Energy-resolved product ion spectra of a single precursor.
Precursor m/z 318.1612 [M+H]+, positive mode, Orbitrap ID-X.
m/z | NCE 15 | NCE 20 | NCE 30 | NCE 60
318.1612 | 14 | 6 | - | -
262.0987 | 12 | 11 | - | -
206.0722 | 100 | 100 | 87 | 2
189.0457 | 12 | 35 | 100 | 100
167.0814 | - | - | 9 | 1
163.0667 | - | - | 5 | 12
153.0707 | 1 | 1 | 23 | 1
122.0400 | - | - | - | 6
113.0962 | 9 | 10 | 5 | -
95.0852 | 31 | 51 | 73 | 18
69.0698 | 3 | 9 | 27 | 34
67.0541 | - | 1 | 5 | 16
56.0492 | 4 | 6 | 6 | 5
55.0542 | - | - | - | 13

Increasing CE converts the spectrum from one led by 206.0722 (C10H9FN3O+) to one led by 189.0457 (C10H6FN2O+).
1. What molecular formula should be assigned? C17H20FN3O2
2. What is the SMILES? CC1(C)CC(NC(=O)c2cnn(-c3ccccc3F)c2)CCO1
